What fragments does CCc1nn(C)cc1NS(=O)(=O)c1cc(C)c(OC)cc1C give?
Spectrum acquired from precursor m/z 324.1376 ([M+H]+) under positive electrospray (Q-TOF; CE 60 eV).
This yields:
124.088 [100]; 110.072 [71]; 109.064 [27]
107.061 [22]; 93.046 [22]; 91.055 [23]
84.069 [50]; 83.061 [23]; 80.050 [20]
77.039 [21]; 70.053 [28]; 69.045 [37]
